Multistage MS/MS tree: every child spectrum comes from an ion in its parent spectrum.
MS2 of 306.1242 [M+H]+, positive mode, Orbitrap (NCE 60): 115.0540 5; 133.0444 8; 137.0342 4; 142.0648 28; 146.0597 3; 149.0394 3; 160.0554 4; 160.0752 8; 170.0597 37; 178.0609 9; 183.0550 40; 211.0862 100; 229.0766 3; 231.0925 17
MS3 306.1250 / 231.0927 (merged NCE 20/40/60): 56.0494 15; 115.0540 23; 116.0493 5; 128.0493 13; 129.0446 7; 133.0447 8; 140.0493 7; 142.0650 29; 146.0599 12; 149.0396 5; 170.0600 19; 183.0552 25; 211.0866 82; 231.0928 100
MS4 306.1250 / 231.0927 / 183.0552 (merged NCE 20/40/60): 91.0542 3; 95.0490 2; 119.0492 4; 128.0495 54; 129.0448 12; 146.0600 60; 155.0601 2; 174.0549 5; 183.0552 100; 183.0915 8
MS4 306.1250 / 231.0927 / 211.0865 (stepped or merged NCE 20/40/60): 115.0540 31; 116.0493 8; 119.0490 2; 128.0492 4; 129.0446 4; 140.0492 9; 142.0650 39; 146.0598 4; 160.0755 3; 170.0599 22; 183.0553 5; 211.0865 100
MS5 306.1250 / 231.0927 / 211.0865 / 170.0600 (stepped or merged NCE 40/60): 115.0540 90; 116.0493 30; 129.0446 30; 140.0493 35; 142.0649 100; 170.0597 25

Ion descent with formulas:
C15H17FN3O3+, minus C2H5NO2 gives C13H12FN2O+, minus C2H5F gives C11H7N2O+
C15H17FN3O3+, minus C2H5NO2 gives C13H12FN2O+, minus FH gives C13H11N2O+, minus C2H3N gives C11H8NO+
FORMULA: C15H16FN3O3
SMILES: COCCN1CC2=C(C1=O)C(c1ccccc1F)NC(=O)N2
